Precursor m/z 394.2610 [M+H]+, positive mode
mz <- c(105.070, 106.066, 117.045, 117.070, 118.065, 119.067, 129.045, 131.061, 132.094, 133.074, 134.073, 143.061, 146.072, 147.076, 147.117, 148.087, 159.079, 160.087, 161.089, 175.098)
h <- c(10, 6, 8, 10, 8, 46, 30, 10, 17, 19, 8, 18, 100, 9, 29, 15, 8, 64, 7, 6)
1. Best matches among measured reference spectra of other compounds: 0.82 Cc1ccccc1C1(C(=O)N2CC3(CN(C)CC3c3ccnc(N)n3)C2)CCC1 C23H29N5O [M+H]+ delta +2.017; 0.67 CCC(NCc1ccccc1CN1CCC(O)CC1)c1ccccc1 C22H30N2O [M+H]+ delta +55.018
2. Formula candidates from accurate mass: C15H33ClFN9 (+1.5 ppm), C23H31N5O (+2.2 ppm), C15H32F5N5O (+2.6 ppm), C19H37ClFN3O2 (-5.4 ppm); 26 CHNOPSFCl formulas within 10 ppm
3. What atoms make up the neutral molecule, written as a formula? C23H31N5O
4. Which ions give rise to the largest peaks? 160.087 C9H10N3+, 147.117 C11H15+, 146.072 C8H8N3+, 133.074 C8H9N2+, 129.045 C8H5N2+
5. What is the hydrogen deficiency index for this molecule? 11
6. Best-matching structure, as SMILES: CN1CC(c2ccnc(N)n2)C2(C1)CN(C(=O)Cc1ccc(C(C)(C)C)cc1)C2
7. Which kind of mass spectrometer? Bruker timsTOF Pro 2
8. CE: 60 eV
9. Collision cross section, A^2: 202.4
